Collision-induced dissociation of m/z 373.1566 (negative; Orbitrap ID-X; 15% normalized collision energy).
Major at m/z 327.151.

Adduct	[M+HCOO]-
Neutral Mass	328.1587
Formula	C19H21FN2O2
Groups	amide; benzene ring; pyridine; aryl fluoride
Smiles	Cc1cc(=O)[nH]cc1C(=O)N1CCCC(c2ccc(F)cc2)CC1
